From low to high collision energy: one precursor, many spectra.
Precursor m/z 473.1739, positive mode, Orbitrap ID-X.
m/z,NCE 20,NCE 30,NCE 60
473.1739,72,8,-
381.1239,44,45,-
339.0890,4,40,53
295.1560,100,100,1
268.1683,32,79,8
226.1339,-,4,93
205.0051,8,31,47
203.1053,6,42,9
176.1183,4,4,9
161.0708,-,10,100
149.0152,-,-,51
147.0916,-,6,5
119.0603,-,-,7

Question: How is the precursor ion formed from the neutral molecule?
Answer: [M+H]+
Question: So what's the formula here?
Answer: C27H25ClN4O2
Question: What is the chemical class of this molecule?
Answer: Anilides
Question: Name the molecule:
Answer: MK2-IN-1
Question: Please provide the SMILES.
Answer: O=C(c1ccc(-c2ccc(Cl)cc2)o1)N(Cc1ccccn1)c1ccc(N2CCNCC2)cc1
